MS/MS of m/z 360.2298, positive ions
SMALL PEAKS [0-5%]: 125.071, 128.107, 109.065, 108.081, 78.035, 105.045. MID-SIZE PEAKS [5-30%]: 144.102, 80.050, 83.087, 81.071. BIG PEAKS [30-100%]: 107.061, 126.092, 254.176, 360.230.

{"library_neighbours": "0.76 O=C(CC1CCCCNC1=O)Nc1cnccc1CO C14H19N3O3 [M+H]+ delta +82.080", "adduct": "[M+H]+", "formula": "C20H29N3O3", "fragments": "126.092 C7H12NO+, 107.061 C6H7N2+, 83.087 C6H11+, 81.071 C6H9+, 80.050 C5H6N+", "smiles": "O=C(CC1CCCC1)NC1CCC(C(=O)Nc2cnccc2CO)CC1", "instrument": "Bruker timsTOF Pro 2", "collision_energy": "20/40/60 eV combined"}
